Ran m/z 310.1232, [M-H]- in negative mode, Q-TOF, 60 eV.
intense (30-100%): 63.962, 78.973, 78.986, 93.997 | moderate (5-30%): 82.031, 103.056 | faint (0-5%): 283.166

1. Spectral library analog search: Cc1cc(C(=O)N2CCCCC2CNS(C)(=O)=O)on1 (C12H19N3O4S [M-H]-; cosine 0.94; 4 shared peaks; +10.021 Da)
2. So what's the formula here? C14H21N3O3S
3. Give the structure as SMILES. CS(=O)(=O)NC1CCN(C(=O)C(N)Cc2ccccc2)C1
4. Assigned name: N-[1-(2-amino-3-phenylpropanoyl)pyrrolidin-3-yl]methanesulfonamide
